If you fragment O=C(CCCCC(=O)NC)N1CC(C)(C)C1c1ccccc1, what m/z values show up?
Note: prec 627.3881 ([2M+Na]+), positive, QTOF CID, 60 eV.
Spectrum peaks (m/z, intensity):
strong (>30%): 325.1891
medium (5-30%): 269.1265 193.0951
